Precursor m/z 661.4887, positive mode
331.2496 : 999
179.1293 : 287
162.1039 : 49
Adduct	[2M+H]+
Neutral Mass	330.2420
Formula	C19H30N4O
Groups	amide
Smiles	CC1(C)CCC(CC(=O)NCc2nnc(C3CC3)n2C2CC2)CC1
Instrument	Bruker timsTOF Pro 2
Collision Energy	20/40/60 eV combined
Ccs	263.1
